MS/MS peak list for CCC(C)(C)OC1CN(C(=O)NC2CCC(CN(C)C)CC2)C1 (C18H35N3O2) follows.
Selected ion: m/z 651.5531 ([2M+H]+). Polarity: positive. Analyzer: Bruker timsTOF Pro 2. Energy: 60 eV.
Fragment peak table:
Abundant [> 30 %]: [183.149 [C10H19N2O+]; 211.144 [C11H19N2O2+]; 256.202 [C13H26N3O2+]]
Less abundant [5–30 %]: [74.061 [C3H8NO+]; 95.087 [C7H11+]; 117.066 [C4H9N2O2+]; 144.139 [C8H18NO+]; 326.281 [C18H36N3O2+]]
Low abundance [≤ 5 %]: [71.086 [C5H11+]; 100.040 [C4H6NO2+]; 140.144 [C9H18N+]]
CCS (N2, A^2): 279.8
